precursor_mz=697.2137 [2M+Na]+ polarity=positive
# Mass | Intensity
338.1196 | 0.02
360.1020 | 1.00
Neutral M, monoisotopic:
337.1114
Proposed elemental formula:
C20H16FNO3
Elucidated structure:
O=C(C1Cc2ccccc2O1)N(Cc1ccco1)c1cccc(F)c1
MS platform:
Bruker timsTOF Pro 2
CE:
40 eV
CCS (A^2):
258.9
